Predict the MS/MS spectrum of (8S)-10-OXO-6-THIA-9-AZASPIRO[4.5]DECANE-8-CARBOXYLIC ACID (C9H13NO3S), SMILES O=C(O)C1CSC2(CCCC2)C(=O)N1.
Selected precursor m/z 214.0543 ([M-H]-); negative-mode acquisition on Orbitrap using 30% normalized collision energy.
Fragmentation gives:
170.0643 → 100 = C8H12NOS-
58.9958 → 8 = C2H3S-
41.9982 → 5 = CNO-
214.0541 → 5 = C9H12NO3S-
136.0765 → 5 = C8H10NO-
99.0272 → 4 = C5H7S-
101.0429 → 4 = C5H9S-
56.9801 → 3 = C2HS-
